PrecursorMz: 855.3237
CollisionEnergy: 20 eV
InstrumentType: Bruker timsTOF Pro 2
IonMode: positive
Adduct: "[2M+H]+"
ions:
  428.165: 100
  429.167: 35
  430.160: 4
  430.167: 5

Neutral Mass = 427.1566
Formula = C22H25N3O4S
